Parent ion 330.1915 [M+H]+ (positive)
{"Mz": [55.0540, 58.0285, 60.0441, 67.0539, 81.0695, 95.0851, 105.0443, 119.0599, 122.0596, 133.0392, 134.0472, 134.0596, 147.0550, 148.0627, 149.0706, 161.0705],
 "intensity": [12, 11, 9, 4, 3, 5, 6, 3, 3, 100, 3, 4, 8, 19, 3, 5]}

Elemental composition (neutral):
C17H23N5O2
Anyone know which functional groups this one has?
amide; methoxy; pyridine
Best-matching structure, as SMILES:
C1CCCC(NC(=O)Cn2cc(-c3ccc(OC)nc3)nn2)CC1
MS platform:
Orbitrap ID-X
Which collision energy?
NCE 60%
